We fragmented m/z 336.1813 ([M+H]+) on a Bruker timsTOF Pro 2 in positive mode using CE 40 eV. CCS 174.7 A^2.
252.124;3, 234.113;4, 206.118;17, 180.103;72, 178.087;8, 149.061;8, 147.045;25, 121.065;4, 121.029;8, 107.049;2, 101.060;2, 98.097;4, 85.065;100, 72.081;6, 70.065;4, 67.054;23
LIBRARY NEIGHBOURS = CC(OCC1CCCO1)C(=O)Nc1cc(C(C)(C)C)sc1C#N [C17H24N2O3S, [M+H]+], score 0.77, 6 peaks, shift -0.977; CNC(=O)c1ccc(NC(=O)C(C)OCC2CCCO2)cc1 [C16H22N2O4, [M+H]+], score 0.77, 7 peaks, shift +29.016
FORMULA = C18H25NO5
RDBE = 7
SMILES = CC(OCC1CCCO1)C(=O)N(C)CC1COc2ccccc2O1
NAME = N-[(2,3-dihydro-1,4-benzodioxin-2-yl)methyl]-N-methyl-2-[(oxolan-2-yl)methoxy]propanamide
